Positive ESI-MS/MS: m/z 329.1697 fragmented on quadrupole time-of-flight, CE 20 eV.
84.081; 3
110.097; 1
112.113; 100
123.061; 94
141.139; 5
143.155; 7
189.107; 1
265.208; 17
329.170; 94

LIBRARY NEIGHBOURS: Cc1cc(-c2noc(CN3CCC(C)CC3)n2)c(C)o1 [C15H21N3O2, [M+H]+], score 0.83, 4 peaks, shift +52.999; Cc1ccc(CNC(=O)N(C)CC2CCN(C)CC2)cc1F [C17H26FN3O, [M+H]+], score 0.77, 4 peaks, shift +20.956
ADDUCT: [M+H]+
FORMULA: C16H25FN2O2S
DIAGNOSTIC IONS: 84.081 = tetrahydropyridinium (piperidine type)
SMILES: Cc1ccc(CS(=O)(=O)N(C)C2CCN(C)C(C)C2)c(F)c1
